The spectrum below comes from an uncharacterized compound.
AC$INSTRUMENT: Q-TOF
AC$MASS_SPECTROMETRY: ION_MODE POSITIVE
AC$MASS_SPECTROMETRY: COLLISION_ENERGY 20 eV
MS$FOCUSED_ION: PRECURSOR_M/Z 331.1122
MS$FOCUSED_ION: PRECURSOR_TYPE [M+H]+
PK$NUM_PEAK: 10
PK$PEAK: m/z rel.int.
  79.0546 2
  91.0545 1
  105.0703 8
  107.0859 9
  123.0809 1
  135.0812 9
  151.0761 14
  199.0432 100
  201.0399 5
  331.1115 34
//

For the [M+H]+ case the neutral comes to 331.1122 - 1.0073 = 330.1049 Da.
Mass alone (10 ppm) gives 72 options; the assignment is C17H18N2O3S, error +3.4 ppm, RDBE 10.
Peak-by-peak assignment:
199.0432 C9H11O3S+, loss of C8H8N2
135.0812 C9H11O+, loss of C8H8N2O2S
107.0859 C8H11+, loss of C9H8N2O3S
105.0703 C8H9+, loss of C9H10N2O3S
These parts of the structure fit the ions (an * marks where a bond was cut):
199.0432 *S(=O)(=O)c1cc(C)c(C)cc1OC
135.0812 *c1cc(C)c(C)cc1OC
107.0859 *c1cc(C)c(C)cc1*
105.0703 *c1cc(C)c(C)cc1*
All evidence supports C17H18N2O3S with the connectivity COc1cc(C)c(C)cc1S(=O)(=O)n1c(C)nc2ccccc21.
